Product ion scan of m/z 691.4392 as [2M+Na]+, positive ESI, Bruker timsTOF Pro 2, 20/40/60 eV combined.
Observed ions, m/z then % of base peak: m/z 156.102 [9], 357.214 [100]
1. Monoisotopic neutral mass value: 334.2256
2. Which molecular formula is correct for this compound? C19H30N2O3
3. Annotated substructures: alcohol; urea; benzene ring
4. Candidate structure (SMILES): CC(O)CN(C(=O)NC1CCC(c2ccccc2)CC1)C(C)CO
5. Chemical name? 3-(1-hydroxypropan-2-yl)-3-(2-hydroxypropyl)-1-(4-phenylcyclohexyl)urea
